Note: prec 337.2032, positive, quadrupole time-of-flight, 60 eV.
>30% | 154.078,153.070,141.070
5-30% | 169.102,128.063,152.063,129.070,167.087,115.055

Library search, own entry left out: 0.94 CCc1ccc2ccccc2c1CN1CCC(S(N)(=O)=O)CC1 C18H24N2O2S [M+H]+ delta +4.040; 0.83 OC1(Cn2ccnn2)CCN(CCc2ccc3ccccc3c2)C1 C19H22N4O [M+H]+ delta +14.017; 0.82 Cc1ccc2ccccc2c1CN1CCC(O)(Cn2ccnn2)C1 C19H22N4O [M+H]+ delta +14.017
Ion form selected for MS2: [M+H]+
Top-ranked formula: C20H24N4O
Assign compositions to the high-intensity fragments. 154.078 C12H10+, 153.070 C12H9+, 141.070 C11H9+
RDBE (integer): 11
What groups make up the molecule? tertiary amine; benzene ring; morpholine
Structure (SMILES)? CCc1ccc2ccccc2c1CN1CCOCC1c1ncnn1C
